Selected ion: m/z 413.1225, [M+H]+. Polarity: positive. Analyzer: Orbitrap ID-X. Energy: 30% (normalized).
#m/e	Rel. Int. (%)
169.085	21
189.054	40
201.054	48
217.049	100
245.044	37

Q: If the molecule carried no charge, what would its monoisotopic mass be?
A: 412.1158
Q: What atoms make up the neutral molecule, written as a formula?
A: C22H20O8
Q: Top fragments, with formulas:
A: 217.049 C12H9O4+; 201.054 C12H9O3+; 189.054 C11H9O3+
Q: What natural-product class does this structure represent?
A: Shikimates and Phenylpropanoids; Lignans
Q: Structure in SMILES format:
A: COc1cc(C2c3cc4c(cc3C(=O)C3COC(=O)C32)OCO4)cc(OC)c1OC
Q: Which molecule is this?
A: Podophyllotoxone
Q: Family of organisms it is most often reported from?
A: Berberidaceae
